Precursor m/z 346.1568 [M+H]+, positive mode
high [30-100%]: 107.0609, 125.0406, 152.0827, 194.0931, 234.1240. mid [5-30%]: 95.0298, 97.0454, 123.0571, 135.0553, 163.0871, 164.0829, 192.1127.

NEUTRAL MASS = 345.1489
CANDIDATE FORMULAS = C11H26ClFN5O2P (-0.4 ppm), C18H20FN3O3 (+1.9 ppm), C10H27N5O4S2 (-2.7 ppm); 59 CHNOPSFCl formulas within 10 ppm
FORMULA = C18H20FN3O3
FRAGMENTS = 234.1240 C12H16N3O2+; 125.0406 C7H6FO+; 107.0609 C6H7N2+
NAME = 7-acetyl-3-[3-(4-fluorophenoxy)propyl]-3H,4H,5H,6H,7H,8H-pyrido[3,4-d]pyrimidin-4-one
SMILES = CC(=O)N1CCc2c(ncn(CCCOc3ccc(F)cc3)c2=O)C1
INSTRUMENT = Bruker timsTOF Pro 2
COLLISION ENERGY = 40 eV
CCS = 175.6
